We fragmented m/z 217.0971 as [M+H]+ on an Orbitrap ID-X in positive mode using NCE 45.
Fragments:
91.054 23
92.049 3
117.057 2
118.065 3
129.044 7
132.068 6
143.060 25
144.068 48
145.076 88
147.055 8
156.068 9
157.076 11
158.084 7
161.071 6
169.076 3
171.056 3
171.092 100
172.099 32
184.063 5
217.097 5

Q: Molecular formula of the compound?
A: C12H12N2O2
Q: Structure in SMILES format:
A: CC(Cc1cnc2ccccc2n1)C(=O)O
